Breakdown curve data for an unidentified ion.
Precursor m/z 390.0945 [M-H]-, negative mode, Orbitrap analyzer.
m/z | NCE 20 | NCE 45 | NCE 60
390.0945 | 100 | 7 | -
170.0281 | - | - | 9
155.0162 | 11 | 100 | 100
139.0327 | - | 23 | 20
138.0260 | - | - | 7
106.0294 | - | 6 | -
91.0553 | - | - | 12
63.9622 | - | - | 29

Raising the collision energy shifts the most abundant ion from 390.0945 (C18H20N3O3S2-) to 155.0162 (C7H7O2S-).
1. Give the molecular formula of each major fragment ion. 155.0162 C7H7O2S-; 139.0327 C6H7N2S-; 91.0553 C7H7-; 63.9622 O2S-
2. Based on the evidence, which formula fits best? C18H21N3O3S2
3. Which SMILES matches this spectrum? Cc1ccc(S(=O)(=O)N2CCCC2C(=O)Nc2nc3c(s2)CCC3)cc1
